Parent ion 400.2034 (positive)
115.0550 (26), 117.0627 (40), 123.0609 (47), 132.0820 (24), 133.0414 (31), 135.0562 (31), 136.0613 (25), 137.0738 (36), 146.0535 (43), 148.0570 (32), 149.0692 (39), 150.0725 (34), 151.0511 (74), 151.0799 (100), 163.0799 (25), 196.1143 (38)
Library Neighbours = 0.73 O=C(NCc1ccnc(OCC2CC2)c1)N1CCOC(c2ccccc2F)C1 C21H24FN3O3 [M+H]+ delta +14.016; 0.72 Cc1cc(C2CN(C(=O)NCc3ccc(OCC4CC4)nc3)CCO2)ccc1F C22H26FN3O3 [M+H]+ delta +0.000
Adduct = [M+H]+
Formula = C22H26FN3O3
Fragments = 196.1143 C11H15FNO+, 151.0799 C9H10FN+, 123.0609 C8H8F+
Smiles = Cc1cc(C2CN(C(=O)NCc3ccnc(OCC4CC4)c3)CCO2)ccc1F
Instrument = Bruker timsTOF Pro 2
Collision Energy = 60 eV
Ccs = 201.9
